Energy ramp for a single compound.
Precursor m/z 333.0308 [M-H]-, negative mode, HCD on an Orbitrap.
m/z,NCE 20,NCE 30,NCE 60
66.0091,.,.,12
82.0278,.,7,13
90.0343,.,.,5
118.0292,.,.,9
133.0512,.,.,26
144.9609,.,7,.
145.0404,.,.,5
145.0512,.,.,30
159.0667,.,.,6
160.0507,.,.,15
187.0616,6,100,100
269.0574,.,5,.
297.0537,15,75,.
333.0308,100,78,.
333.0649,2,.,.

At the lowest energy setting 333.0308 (C15H11Cl2N4O-) is the base peak; at the highest, 187.0616 (C9H7N4O-) is.
FRAGMENTS	297.0537 C15H10ClN4O-, 187.0616 C9H7N4O-, 160.0507 C8H6N3O-, 145.0512 C7H5N4-, 133.0512 C6H5N4-, 82.0278 C2H2N4-, 66.0091 C2N3-
FORMULA	C15H12Cl2N4O
SMILES	O=C1CCCC2=C1C(c1ccc(Cl)cc1Cl)n1ncnc1N2
